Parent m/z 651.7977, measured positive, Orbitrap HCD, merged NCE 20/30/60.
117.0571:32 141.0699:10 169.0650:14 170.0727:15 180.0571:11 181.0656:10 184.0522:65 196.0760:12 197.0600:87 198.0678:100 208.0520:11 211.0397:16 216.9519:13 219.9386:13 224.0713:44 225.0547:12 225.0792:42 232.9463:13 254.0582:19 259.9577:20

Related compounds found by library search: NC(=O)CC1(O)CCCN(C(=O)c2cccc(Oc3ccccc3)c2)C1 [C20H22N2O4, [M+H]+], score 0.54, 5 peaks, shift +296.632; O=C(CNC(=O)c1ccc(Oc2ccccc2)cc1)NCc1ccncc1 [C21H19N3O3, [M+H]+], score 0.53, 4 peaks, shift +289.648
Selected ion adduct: [M+H]+
Which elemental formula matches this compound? C15H12I3NO4
Which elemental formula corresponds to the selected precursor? C15H13I3NO4+
Which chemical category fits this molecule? Amino acids, peptides, and analogues
What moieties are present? carboxylic acid, phenol, primary amine, benzene ring
Give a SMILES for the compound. NC(Cc1cc(I)c(Oc2ccc(O)c(I)c2)c(I)c1)C(=O)O
Identity: liothyronine
In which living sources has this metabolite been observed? Homo sapiens
